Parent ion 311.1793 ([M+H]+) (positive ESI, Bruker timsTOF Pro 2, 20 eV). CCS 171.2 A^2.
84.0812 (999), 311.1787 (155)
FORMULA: C16H26N2O2S
FRAGMENTS: 84.0812 C5H10N+
DIAGNOSTIC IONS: 84.0812 = tetrahydropyridinium (piperidine type)
SMILES: CCCN(C1CCNCC1)S(=O)(=O)c1ccccc1CC
